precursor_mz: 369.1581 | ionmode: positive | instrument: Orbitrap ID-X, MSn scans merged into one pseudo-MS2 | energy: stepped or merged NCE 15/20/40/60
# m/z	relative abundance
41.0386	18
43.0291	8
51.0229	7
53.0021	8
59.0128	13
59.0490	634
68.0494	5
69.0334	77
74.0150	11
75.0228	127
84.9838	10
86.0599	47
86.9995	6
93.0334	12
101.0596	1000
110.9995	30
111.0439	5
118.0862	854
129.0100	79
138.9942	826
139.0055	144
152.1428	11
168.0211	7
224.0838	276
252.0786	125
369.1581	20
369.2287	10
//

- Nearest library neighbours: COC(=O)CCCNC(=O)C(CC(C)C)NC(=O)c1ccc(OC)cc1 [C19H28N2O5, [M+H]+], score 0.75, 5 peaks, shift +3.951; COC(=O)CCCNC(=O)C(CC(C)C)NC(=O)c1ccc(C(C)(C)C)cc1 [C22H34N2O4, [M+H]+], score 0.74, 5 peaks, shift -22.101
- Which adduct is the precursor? [M+H]+
- Possible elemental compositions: C17H17FN8O (-0.3 ppm), C11H25ClN8O2S (-0.4 ppm), C18H25ClN2O4 (+1.5 ppm), C15H26ClFN2O5 (-1.6 ppm), C19H21ClN6 (-2.2 ppm); 39 CHNOPSFCl formulas within 5 ppm
- Formula: C18H25ClN2O4
- In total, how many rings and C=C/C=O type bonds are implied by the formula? 7
- Output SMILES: C(=O)(NC(CC(C)C)C(=O)NCCCC(=O)OC)c1ccc(Cl)cc1
